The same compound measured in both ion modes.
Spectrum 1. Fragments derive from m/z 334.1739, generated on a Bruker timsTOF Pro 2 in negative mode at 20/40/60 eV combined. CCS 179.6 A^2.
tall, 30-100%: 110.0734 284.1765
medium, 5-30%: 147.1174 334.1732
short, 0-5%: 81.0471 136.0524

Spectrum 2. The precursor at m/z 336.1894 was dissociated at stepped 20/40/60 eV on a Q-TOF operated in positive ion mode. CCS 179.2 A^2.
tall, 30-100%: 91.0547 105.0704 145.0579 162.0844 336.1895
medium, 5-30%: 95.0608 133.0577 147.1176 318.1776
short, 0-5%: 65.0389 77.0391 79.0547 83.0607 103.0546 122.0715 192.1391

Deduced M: 335.1812 from 334.1739 as [M-H]-; 335.1821 from 336.1894 as [M+H]+.
Question: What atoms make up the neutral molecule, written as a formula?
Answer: C18H23F2N3O
Question: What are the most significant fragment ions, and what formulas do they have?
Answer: from the [M-H]- precursor, 284.1765 C17H22N3O-, 147.1174 C11H15-
Question: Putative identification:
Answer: N-{2-[1-(difluoromethyl)-1H-imidazol-2-yl]ethyl}-3-methyl-2-phenylpentanamide
Question: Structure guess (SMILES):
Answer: c1ccccc1C(C(=O)NCCc1nccn1C(F)F)C(C)CC
